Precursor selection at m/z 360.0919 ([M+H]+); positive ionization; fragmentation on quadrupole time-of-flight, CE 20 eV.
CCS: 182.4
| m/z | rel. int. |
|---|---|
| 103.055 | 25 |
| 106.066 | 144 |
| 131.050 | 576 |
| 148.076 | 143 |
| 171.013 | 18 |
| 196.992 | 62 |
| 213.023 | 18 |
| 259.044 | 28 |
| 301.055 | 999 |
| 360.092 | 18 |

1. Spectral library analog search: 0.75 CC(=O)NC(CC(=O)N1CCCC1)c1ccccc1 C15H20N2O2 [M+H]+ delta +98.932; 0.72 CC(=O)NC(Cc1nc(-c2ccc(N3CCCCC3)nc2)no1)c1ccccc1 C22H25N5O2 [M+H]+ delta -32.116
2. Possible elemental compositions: C9H22N5O4PS2 (-1.3 ppm), C9H17F4NO9 (+1.9 ppm), C18H15ClFN3O2 (+2.6 ppm), C13H16Cl2FN7 (+5.0 ppm), C8H18F5N5OS2 (-7.4 ppm); 106 CHNOPSFCl formulas within 10 ppm
3. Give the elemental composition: C18H15ClFN3O2
4. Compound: N-{2-[3-(2-chloro-4-fluorophenyl)-1,2,4-oxadiazol-5-yl]-1-phenylethyl}acetamide
5. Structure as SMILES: CC(=O)NC(Cc1nc(-c2ccc(F)cc2Cl)no1)c1ccccc1
